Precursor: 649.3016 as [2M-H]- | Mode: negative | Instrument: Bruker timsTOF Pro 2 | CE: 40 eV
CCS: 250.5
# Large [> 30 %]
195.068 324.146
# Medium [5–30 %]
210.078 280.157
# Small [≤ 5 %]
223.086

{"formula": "C17H19N5O2", "fragments": "324.146 C17H18N5O2-, 280.157 C16H18N5-, 210.078 C11H8N5-, 195.068 C11H7N4-", "groups": "carboxylic acid; benzene ring; pyrimidine", "smiles": "CCC(C)C(Nc1cc(-c2ccccc2)nc2ncnn12)C(=O)O", "name": "(2S,3S)-3-methyl-2-({5-phenyl-[1,2,4]triazolo[1,5-a]pyrimidin-7-yl}amino)pentanoic acid"}
